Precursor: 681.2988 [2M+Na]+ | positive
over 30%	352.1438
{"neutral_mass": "329.1540", "formula": "C18H20FN3O2", "instrument": "Bruker timsTOF Pro 2", "collision_energy": "60 eV", "ccs": "258.6"}
